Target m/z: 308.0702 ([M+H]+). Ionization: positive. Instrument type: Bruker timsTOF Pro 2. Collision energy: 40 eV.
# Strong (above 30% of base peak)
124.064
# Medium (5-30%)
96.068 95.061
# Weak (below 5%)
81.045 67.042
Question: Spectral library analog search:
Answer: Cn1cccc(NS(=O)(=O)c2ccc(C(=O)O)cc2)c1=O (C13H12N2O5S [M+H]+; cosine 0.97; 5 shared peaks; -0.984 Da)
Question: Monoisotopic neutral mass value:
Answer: 307.0627
Question: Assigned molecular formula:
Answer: C13H13N3O4S
Question: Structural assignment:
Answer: Cn1cccc(NS(=O)(=O)c2ccc(C(N)=O)cc2)c1=O
